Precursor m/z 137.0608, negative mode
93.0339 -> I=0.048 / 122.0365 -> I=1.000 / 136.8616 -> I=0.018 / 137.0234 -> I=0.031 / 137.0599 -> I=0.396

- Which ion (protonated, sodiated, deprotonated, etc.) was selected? [M-H]-
- Formula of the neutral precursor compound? C8H10O2
- What's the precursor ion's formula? C8H9O2-
- Peak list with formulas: 93.0339 C6H5O-
- Structure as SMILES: CCc1ccc(O)c(O)c1
- Name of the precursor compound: 4-Ethylcatechol
- Instrument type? Orbitrap ID-X
- Collision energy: NCE 45%
